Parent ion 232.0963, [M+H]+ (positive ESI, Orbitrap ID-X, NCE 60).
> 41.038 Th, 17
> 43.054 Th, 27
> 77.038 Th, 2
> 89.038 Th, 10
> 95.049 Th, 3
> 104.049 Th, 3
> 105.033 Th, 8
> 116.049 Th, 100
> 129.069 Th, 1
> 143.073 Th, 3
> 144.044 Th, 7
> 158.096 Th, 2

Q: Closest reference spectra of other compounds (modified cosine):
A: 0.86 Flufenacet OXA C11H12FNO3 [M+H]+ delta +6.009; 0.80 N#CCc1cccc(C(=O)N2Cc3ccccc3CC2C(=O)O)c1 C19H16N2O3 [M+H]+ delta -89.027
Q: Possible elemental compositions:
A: C8H14ClN5O (+1.5 ppm), C7H14N5O2P (+2.2 ppm), C13H13NO3 (-2.2 ppm), C6H10FN7O2 (+4.4 ppm); 7 CHNOPSFCl formulas within 5 ppm
Q: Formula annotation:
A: C13H13NO3
Q: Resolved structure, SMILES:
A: CC(C)c1oc(-c2ccccc2)nc1C(=O)O
